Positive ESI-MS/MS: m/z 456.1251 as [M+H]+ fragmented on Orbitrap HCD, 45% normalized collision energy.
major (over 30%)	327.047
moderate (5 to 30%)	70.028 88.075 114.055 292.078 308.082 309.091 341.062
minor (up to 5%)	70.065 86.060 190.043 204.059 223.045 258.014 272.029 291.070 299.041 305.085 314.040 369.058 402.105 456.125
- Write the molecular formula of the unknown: C22H22ClN5O2S
- Write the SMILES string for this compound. C(Cc1cc2c(s1)-n1c(C)nnc1CN=C2c1ccccc1Cl)C(=O)N1CCOCC1
- Name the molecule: Apafant
